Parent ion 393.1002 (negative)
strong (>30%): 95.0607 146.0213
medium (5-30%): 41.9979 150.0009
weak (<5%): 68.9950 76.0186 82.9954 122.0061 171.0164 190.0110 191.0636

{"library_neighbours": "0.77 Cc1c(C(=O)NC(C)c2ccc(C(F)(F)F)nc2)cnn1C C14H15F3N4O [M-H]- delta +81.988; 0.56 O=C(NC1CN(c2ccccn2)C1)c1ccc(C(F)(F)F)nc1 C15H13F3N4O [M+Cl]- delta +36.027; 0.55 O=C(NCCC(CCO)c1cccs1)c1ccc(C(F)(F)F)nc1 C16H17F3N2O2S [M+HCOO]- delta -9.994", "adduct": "[M-H]-", "formula": "C18H17F3N4OS", "fragments": "82.9954 C4H3S-, 41.9979 CNO-", "diagnostic_ions": "41.9979 = cyanate", "smiles": "Cc1cc(C)n(C(CNC(=O)c2ccc(C(F)(F)F)nc2)c2ccsc2)n1", "instrument": "Orbitrap ID-X", "collision_energy": "NCE 60%"}
